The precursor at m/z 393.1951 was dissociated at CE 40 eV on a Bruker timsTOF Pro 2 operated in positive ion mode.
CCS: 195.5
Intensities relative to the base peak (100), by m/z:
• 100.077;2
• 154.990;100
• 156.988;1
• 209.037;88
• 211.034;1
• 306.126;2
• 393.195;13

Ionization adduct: [M+H]+
Formula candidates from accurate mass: C21H29ClN2O3 (+2.9 ppm), C12H25FN10O2S (+2.9 ppm), C21H26F2N2O3 (-8.5 ppm), C22H32O2S2 (+8.8 ppm), C10H24F4N10S (+9.2 ppm); 88 CHNOPSFCl formulas within 10 ppm
Composition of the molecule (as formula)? C21H29ClN2O3
Interpreted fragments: 209.037 C11H10ClO2+, 154.990 C7H4ClO2+
Structure, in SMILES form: O=C(c1ccc(OC2CCC2)cc1Cl)N1CCCC(CN2CCOCC2)C1
